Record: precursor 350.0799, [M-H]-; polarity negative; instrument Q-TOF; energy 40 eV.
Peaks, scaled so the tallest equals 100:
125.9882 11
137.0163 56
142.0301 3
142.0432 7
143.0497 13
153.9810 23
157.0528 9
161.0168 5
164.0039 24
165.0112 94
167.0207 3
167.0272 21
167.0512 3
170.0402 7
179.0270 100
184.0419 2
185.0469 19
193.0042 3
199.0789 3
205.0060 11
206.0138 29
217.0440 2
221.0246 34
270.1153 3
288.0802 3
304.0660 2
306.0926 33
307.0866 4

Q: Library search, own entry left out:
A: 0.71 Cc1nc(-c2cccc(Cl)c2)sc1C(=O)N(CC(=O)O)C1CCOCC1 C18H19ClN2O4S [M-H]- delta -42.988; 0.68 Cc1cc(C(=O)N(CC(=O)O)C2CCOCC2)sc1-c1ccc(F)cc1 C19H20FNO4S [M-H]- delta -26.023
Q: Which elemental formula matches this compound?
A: C17H18ClNO5
Q: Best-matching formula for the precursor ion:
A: C17H17ClNO5-
Q: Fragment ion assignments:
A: 306.0926 C16H17ClNO3-; 206.0138 C11H7ClO2-; 205.0060 C11H6ClO2-; 167.0272 C9H8ClO-; 165.0112 C9H6ClO-; 164.0039 C9H5ClO-; 143.0497 C10H7O-; 137.0163 C8H6Cl-
Q: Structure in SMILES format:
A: Cc1c(C(=O)N(CC(=O)O)C2CCOCC2)oc2c(Cl)cccc12
